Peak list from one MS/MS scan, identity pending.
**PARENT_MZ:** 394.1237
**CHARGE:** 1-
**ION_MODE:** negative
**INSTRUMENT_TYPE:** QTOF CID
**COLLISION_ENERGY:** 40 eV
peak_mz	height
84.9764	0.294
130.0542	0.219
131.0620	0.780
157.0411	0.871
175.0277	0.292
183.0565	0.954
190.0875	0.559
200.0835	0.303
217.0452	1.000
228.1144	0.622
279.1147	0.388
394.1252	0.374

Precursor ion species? [M-H]-. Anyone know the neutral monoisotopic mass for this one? 395.1304. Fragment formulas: 217.0452 C11H9N2OS-, 200.0835 C11H10N3O-, 190.0875 C11H12NO2-, 183.0565 C11H7N2O-, 157.0411 C9H5N2O-, 131.0620 C8H7N2-, 130.0542 C8H6N2-, 84.9764 C3HOS-. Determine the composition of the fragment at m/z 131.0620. C8H7N2-. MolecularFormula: C21H21N3O3S. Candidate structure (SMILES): CCOc1ccc(C(=O)N2CSCC2C(=O)Nc2ccc3[nH]ccc3c2)cc1.
